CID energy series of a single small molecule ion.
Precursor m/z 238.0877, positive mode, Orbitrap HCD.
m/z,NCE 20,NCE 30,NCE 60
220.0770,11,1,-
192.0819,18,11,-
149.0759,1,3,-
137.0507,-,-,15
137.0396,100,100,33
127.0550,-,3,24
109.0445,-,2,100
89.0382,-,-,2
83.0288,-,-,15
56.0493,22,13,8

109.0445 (C7H6F+) becomes the base peak at high energy, while 137.0396 (C8H6FO+) holds that role at low energy.
{"adduct": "[M+H]+", "fragments": "220.0770 C12H11FNO2+, 192.0819 C11H11FNO+, 137.0396 C8H6FO+, 109.0445 C7H6F+, 56.0493 C3H6N+", "formula": "C12H12FNO3", "smiles": "Cc1cc(F)cc(C(=O)NC2(C(=O)O)CC2)c1"}
